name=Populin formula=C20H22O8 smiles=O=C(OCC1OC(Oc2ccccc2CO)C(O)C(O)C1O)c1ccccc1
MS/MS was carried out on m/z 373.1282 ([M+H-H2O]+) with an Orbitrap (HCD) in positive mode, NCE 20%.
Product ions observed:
# Large
107.0488 [C7H7O+]
# Medium
105.0332 [C7H5O+], 215.0704 [C13H11O3+], 231.0654 [C13H11O4+], 249.0756 [C13H13O5+], 267.0863 [C13H15O6+]
# Small
123.0438 [C7H7O2+], 127.0388 [C6H7O3+]
